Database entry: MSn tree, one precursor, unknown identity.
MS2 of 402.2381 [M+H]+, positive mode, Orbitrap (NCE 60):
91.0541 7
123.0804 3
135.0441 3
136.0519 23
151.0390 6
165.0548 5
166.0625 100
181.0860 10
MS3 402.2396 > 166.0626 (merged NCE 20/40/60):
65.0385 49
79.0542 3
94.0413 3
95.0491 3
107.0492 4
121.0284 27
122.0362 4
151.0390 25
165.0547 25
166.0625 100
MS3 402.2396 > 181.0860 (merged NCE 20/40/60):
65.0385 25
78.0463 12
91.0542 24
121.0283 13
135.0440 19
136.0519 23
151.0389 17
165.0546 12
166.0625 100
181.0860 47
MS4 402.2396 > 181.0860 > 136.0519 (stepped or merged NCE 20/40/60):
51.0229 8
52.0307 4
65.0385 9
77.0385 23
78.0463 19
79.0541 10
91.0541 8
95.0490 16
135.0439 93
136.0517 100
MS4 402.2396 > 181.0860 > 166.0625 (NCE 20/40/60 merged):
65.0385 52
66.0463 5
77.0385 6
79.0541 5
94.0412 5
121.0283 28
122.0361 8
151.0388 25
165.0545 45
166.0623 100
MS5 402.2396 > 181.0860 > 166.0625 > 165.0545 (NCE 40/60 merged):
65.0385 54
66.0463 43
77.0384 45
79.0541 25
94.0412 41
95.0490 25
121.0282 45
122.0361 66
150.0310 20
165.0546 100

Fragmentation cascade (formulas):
C22H32N3O4+ -(C13H22N3O)-> C9H10O3+
C22H32N3O4+ -(C12H19N3O)-> C10H13O3+ -(C2H5O)-> C8H8O2+
C22H32N3O4+ -(C12H19N3O)-> C10H13O3+ -(CH3)-> C9H10O3+ -(H)-> C9H9O3+
Anyone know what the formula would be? C22H31N3O4
Translate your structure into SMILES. COc1ccc(CN2CCN(C(=O)Cn3c(C)ccc3C)CC2)c(OC)c1OC
